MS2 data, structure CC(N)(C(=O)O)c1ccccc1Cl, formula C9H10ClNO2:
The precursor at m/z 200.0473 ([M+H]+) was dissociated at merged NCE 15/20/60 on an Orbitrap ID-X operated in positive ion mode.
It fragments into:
**MEDIUM, 5 to 30%** 155.0258 [C8H8ClO+], 200.0474 [C9H11ClNO2+], 165.0102 [C9H6ClO+], 43.0177 [C2H3O+], 91.0539
**LARGE, over 30%** 183.0208 [C9H8ClO2+], 137.0152 [C8H6Cl+], 102.0461 [C8H6+]
